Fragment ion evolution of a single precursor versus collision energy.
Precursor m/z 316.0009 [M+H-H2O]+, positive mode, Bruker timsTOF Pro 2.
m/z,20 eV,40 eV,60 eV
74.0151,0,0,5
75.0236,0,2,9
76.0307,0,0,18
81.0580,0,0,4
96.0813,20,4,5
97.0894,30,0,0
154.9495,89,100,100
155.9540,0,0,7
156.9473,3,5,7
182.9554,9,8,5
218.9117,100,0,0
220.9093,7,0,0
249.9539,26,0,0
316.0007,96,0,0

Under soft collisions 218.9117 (C6H4BrO2S+) leads; under hard collisions 154.9495 (C6H4Br+) leads.
Major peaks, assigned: 249.9539 C7H9BrNO2S+; 218.9117 C6H4BrO2S+; 154.9495 C6H4Br+; 97.0894 C6H11N+; 96.0813 C6H10N+; 76.0307 C6H4+
Which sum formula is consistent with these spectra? C12H16BrNO3S
Write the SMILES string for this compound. c1ccc(S(=O)(=O)N(C)CC2(CO)CC2)cc1Br
